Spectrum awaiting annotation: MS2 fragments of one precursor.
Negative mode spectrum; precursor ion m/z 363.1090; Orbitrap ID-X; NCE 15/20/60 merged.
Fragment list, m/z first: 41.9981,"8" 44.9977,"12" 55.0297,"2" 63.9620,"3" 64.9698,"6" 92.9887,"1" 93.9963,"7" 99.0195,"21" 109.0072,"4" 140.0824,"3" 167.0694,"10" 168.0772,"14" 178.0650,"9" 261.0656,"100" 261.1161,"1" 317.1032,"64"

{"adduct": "[M+HCOO]-", "neutral_mass": "318.1110", "precursor_ion": "C11H19N6O6S-", "fragments": "317.1032 C10H17N6O4S-, 178.0650 C5H12N3O2S-, 168.0772 C7H10N3O2-", "neutral_losses": "CH2O2 (formic acid from the adduct) to 317.1032", "diagnostic_ions": "41.9981 = cyanate", "formula": "C10H18N6O4S", "rdbe": "5", "groups": "amide, sulfonamide, piperazine", "smiles": "CNS(=O)(=O)N1CCN(C(=O)Cn2ncn(C)c2=O)CC1"}
